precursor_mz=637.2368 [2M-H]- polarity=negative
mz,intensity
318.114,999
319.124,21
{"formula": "C20H17NO3", "instrument": "Bruker timsTOF Pro 2", "collision_energy": "20 eV", "ccs": "248.2"}
